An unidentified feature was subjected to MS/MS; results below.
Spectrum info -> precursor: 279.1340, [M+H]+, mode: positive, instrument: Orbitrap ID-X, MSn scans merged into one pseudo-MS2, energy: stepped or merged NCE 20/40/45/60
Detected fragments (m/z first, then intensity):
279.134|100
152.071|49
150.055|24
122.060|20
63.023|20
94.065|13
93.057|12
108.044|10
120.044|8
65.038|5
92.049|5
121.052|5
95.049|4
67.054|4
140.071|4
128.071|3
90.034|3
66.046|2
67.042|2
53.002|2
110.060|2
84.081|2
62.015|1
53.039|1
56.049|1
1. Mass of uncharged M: 278.1267
2. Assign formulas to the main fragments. 152.071 C8H10NO2+, 150.055 C8H8NO2+, 122.060 C7H8NO+, 120.044 C7H6NO+, 108.044 C6H6NO+, 94.065 C6H8N+, 93.057 C6H7N+, 63.023 C5H3+
3. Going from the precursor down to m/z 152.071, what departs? C6H9NO2
4. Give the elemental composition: C14H18N2O4
5. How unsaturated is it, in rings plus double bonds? 7
6. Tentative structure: COCc1cncc(C(=O)N2CCCC(C(=O)O)C2)c1
